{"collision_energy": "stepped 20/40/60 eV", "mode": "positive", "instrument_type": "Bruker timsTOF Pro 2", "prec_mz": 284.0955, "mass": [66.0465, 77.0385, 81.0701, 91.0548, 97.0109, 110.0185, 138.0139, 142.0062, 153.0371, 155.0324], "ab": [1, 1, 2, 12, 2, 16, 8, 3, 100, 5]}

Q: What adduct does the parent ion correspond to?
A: [M+H]+
Q: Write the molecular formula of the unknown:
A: C13H17NO4S
Q: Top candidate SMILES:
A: CCc1sc(C(=O)N2CCOCC2C(=O)O)cc1C
